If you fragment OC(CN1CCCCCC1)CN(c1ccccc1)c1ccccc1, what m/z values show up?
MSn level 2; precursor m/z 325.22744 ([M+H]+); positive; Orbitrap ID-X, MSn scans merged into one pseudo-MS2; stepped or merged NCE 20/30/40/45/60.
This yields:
s (> 30 %)	58.06503 / 77.03848 / 104.04936 / 112.11194 / 156.13820 / 182.09634 / 325.22734
m (5–30 %)	208.11204
